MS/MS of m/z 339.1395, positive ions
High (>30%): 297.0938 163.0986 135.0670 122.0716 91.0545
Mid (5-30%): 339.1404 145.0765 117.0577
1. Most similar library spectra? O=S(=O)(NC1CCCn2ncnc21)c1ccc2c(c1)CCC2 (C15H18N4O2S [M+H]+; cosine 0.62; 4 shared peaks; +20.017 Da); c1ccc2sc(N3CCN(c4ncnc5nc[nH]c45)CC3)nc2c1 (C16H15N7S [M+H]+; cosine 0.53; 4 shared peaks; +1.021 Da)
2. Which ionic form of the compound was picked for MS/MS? [M+H]+
3. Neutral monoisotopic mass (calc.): 338.1314
4. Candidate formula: C17H18N6S
5. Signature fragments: 91.0545 = benzyl/tropylium
6. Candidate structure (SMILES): CCCc1cc(-c2nn3c(Cc4ccccc4)nnc3s2)n(C)n1
7. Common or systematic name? 3-benzyl-6-(1-methyl-3-propyl-1H-pyrazol-5-yl)[1,2,4]triazolo[3,4-b][1,3,4]thiadiazole
8. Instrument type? Orbitrap ID-X
9. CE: NCE 45%
